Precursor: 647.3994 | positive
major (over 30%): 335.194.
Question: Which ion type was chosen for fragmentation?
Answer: [2M+Na]+
Question: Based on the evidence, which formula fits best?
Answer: C16H28N2O4
Question: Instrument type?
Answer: Bruker timsTOF Pro 2
Question: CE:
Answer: 20 eV
Question: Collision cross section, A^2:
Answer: 254.8
